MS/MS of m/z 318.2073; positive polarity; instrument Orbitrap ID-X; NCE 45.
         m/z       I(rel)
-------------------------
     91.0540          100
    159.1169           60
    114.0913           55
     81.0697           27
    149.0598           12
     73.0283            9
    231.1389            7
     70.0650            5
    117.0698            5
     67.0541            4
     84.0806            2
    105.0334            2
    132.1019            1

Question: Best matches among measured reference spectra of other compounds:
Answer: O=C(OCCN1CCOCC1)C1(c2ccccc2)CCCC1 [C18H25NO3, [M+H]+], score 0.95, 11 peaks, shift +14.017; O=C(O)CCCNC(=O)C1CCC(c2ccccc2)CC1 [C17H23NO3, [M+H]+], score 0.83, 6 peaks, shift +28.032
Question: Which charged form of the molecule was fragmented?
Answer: [M+H]+
Question: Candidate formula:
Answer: C19H27NO3
Question: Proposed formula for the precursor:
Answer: C19H28NO3+
Question: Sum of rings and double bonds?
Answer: 7
Question: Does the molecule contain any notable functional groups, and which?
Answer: ester; tertiary amine; benzene ring; morpholine
Question: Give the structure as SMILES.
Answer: O=C(OCCN1CCOCC1)C1(c2ccccc2)CCCCC1
